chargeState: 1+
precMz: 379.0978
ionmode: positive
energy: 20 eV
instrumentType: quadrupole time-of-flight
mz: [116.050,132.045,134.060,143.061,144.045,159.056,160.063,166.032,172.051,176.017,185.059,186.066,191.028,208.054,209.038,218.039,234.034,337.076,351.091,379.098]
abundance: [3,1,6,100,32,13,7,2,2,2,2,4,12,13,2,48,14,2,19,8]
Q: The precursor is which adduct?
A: [M+H]+
Q: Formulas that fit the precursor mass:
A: C18H14N6O2S (+1.7 ppm), C16H19N4O3PS (-2.7 ppm), C12H23ClO11 (-6.3 ppm); 165 CHNOPSFCl formulas within 10 ppm
Q: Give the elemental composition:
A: C18H14N6O2S
Q: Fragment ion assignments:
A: 218.039 C10H8N3OS+; 208.054 C9H10N3OS+; 191.028 C9H7N2OS+
Q: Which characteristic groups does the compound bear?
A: amide; methoxy; benzene ring
Q: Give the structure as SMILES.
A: COc1cccc(-c2nsc(NC(=O)c3ccccc3-n3ccnn3)n2)c1
